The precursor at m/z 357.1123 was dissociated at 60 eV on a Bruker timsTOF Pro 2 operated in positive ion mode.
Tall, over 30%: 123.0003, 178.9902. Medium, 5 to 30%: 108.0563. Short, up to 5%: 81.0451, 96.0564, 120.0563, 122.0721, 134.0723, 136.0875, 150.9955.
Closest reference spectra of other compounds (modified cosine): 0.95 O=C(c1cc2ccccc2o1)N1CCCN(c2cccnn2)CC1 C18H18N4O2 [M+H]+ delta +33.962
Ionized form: [M+H]+
Write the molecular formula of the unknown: C18H17ClN4O2
Assigned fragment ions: 178.9902 C9H4ClO2+, 136.0875 C7H10N3+, 123.0003 C7H4Cl+, 108.0563 C5H6N3+
SMILES: Clc1ccc2oc(C(=O)N3CCCN(c4cccnn4)CC3)cc2c1
Title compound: 1-(5-chloro-1-benzofuran-2-carbonyl)-4-(pyridazin-3-yl)-1,4-diazepane
